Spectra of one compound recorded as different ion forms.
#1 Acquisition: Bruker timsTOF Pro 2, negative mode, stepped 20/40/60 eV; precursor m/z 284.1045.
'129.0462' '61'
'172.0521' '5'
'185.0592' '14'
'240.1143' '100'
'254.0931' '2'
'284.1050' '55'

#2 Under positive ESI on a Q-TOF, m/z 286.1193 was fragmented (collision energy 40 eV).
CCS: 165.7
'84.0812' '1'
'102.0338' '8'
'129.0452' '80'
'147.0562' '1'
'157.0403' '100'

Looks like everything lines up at 285.1118 from 284.1045 as [M-H]-; 285.1120 from 286.1193 as [M+H]+ neutral.
FORMULA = C15H15N3O3
FRAGMENTS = from the [M-H]- precursor, 240.1143 C14H14N3O-, 172.0521 C9H6N3O-, 129.0462 C8H5N2-
SMILES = CC1(C(=O)O)CCN(C(=O)c2ccc3nccnc3c2)C1
